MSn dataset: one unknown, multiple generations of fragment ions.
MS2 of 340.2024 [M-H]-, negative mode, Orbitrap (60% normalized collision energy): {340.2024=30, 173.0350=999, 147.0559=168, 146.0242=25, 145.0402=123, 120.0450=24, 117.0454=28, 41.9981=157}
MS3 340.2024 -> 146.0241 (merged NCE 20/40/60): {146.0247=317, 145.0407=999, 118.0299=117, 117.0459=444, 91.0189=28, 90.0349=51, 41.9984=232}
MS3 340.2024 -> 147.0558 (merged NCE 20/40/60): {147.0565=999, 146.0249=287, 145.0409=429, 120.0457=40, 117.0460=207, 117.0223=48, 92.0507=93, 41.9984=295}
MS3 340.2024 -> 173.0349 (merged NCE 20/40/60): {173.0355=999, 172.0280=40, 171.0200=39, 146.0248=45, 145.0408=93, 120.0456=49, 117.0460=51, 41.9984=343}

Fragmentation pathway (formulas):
C20H26N3O2- -(C12H22N2)-> C8H4NO2-
C20H26N3O2- -(C12H19NO)-> C8H7N2O-
C20H26N3O2- -(C11H21N)-> C9H5N2O2-
Molecular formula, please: C20H27N3O2. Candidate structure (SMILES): O=C1NCc2c(NC(=O)N3CCCC4(CCCCC4)CC3)cccc21.
